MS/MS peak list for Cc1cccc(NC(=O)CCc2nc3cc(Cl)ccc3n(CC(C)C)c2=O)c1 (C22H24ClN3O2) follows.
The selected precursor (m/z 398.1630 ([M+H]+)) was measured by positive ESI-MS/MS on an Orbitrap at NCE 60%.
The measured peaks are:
57.070:17 96.056:2 179.037:6 189.021:10 207.032:100 235.027:8
